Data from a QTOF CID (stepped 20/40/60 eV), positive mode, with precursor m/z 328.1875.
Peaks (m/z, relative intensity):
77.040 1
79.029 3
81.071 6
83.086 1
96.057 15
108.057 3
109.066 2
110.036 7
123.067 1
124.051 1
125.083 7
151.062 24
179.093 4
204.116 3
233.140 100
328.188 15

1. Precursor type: [M+H]+
2. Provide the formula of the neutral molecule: C16H21N7O
3. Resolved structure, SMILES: O=C(C1CCC(Nc2ncccn2)CC1)N1CCn2ncnc2C1
